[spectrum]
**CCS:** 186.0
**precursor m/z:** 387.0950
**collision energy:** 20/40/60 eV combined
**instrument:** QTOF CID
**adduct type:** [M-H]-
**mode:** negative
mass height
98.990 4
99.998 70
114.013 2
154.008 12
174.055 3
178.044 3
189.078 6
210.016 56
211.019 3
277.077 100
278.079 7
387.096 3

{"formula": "C18H20N4O2S2", "smiles": "s1cccc1CCn1cnnc1SC(C)C(=O)Nc1ccccc1OC"}
